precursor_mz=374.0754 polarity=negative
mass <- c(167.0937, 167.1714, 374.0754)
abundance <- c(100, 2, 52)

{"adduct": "[M-H]-", "neutral_mass": "375.0824", "formula": "C16H17N5O2S2", "smiles": "n1c(CC(=O)N2CCC(c3nc(=O)[nH][nH]3)CC2)csc1-c1cccs1", "instrument": "Bruker timsTOF Pro 2", "collision_energy": "20 eV", "ccs": "188.5"}
